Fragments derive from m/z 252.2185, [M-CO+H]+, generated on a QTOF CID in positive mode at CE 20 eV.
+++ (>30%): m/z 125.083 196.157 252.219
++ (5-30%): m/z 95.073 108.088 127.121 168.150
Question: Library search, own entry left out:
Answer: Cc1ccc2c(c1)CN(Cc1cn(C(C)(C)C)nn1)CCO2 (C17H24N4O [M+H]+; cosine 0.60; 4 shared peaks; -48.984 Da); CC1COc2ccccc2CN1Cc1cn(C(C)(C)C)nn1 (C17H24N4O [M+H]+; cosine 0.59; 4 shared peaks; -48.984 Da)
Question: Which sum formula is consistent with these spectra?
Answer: C14H25N5O
Question: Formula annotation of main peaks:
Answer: 196.157 C9H18N5+; 125.083 C5H9N4+; 95.073 C6H9N+
Question: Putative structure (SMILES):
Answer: CCN1CCN(Cc2cn(C(C)(C)C)nn2)C(C)C1=O
Question: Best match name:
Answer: 4-[(1-tert-butyl-1H-1,2,3-triazol-4-yl)methyl]-1-ethyl-3-methylpiperazin-2-one
